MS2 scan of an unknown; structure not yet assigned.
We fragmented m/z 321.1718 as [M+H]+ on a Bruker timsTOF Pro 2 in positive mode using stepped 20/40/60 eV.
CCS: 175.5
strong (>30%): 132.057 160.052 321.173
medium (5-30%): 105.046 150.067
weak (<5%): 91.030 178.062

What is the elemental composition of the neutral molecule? C19H20N4O. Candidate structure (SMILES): CC1CCCN(C(=O)c2ccnc3c2ncn3C)c2ccccc21. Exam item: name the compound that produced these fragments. 5-methyl-1-{3-methyl-3H-imidazo[4,5-b]pyridine-7-carbonyl}-2,3,4,5-tetrahydro-1H-1-benzazepine.
